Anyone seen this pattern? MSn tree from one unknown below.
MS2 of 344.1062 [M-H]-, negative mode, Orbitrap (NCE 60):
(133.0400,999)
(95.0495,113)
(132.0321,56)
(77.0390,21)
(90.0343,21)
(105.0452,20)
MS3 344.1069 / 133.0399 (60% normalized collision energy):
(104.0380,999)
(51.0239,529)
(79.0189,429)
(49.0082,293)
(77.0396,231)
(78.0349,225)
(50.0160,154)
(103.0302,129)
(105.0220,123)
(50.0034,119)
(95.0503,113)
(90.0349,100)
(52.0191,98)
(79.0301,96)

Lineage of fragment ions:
C17H18N3O3S-, minus C10H13NO2S gives C7H5N2O-
{"formula": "C17H19N3O3S", "smiles": "Cc1ccc(S(=O)(=O)NCCn2cc(-c3ccco3)cn2)cc1C"}
